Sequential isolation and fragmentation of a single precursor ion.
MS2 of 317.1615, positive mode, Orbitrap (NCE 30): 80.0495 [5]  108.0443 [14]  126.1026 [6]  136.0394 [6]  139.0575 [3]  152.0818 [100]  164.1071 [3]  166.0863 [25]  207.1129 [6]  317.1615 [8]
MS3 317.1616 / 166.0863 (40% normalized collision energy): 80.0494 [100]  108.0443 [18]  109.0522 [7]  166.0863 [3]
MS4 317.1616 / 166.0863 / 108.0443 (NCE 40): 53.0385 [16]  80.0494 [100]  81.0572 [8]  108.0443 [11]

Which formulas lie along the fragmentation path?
C16H21N4O3+, minus C7H9N3O gives C9H12NO2+, minus C3H6O gives C6H6NO+
Question: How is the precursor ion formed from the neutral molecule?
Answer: [M+H]+
Question: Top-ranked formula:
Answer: C16H20N4O3
Question: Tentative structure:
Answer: CCc1nn(C)cc1NC(=O)Nc1ccc2c(c1)OC(C)(C)O2
